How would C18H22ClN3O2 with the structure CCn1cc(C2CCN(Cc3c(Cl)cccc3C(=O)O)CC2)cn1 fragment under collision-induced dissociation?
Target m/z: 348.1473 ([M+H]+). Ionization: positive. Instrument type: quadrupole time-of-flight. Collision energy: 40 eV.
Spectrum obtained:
mz	relative abundance (%)	assignment
77.0389	3	C6H5+
84.0809	7	C5H10N+
113.0159	3	C6H6Cl+
123.0921	11	C7H11N2+
135.0918	8	C8H11N2+
153.0104	2	C8H6ClO+
163.1238	4	C10H15N2+
166.9890	2	C8H4ClO2+
169.0051	100	C8H6ClO2+
180.0212	28	C9H7ClNO+
180.1497	5	C10H18N3+
252.0787	14	C13H15ClNO2+
330.1377	3	C18H21ClN3O+
348.1468	11	C18H23ClN3O2+
